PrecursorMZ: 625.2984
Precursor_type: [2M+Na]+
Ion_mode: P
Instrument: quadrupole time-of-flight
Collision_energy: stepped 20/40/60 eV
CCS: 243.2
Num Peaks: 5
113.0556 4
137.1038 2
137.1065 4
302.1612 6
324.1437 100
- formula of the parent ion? C30H38N10NaO4+
- How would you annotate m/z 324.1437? C15H19N5NaO2+
- Molecular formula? C15H19N5O2
- Degrees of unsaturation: 9
- Structural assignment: COC1CC(c2ncn[nH]2)N(C(=O)Cc2ccc(C)nc2)C1
- Name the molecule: 1-[(2S,4R)-4-methoxy-2-(1H-1,2,4-triazol-5-yl)pyrrolidin-1-yl]-2-(6-methylpyridin-3-yl)ethan-1-one
